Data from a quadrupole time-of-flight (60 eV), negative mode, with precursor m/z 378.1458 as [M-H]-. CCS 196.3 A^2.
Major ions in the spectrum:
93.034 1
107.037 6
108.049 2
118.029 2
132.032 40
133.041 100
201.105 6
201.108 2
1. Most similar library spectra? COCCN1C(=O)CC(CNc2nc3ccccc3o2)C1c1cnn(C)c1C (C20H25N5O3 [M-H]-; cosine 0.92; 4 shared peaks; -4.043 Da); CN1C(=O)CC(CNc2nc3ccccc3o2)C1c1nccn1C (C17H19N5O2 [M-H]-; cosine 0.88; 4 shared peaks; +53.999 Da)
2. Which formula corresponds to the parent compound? C21H21N3O4
3. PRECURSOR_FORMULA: C21H20N3O4-
4. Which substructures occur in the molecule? ester, amide, benzene ring, piperidine
5. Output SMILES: NC(=O)C(OC(=O)C1CCN(c2nc3ccccc3o2)CC1)c1ccccc1
